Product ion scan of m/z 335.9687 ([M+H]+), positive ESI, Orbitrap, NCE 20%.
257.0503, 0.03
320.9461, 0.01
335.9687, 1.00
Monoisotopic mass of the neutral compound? 334.9616
Which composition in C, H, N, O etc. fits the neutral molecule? C14H10BrNO2S
Give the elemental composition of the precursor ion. C14H11BrNO2S+
Interpreted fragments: 257.0503 C14H11NO2S+
Give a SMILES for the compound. Brc1cc(-c2nc3ccccc3s2)cc(OC)c1O
